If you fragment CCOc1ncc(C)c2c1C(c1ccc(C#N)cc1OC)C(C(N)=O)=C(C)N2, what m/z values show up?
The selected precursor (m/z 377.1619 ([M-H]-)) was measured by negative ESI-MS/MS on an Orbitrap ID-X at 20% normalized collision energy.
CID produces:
m/z (Th)	244.1082	41.9980	102.0342
height	999	342	22
